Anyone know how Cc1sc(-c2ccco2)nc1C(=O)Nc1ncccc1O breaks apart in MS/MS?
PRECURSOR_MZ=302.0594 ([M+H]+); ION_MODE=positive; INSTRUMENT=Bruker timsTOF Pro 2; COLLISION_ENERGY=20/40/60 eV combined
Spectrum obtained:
192.0122 = 999, 164.0169 = 356, 302.0605 = 311, 166.0330 = 227, 122.9903 = 203, 70.9951 = 127, 284.0496 = 80, 94.0292 = 65, 137.0345 = 64, 194.0086 = 64
CCS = 168.0
